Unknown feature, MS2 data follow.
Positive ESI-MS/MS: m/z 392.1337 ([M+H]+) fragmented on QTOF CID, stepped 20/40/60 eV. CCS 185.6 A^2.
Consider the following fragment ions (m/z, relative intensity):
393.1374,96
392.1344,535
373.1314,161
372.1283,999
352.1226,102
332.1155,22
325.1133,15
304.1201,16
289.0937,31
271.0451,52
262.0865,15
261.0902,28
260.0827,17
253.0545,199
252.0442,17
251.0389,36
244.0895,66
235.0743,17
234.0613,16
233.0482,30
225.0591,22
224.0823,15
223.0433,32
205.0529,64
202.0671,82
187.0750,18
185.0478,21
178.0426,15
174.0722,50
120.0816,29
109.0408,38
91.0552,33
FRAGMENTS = 372.1283 C18H16F2N5O2+, 352.1226 C18H15FN5O2+, 253.0545 C10H7F2N4O2+
FORMULA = C18H16F3N5O2
SMILES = COc1ccc(-n2ncc(C(=O)N(C)c3cccc(C)c3)c2C(F)(F)F)nn1
